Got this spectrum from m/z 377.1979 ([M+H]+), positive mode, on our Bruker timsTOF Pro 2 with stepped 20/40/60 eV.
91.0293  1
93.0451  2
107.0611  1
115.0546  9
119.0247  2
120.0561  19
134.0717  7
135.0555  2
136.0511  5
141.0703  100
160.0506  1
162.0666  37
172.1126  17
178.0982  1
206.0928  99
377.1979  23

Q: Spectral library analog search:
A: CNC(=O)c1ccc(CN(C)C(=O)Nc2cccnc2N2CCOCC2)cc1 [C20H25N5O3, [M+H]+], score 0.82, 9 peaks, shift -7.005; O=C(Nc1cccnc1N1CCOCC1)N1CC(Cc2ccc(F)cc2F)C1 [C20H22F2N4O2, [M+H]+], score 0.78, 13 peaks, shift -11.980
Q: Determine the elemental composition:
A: C22H24N4O2
Q: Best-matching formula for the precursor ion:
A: C22H25N4O2+
Q: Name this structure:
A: 3-methyl-1-[2-(morpholin-4-yl)pyridin-3-yl]-3-[(naphthalen-1-yl)methyl]urea
Q: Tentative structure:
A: CN(Cc1cccc2ccccc12)C(=O)Nc1cccnc1N1CCOCC1
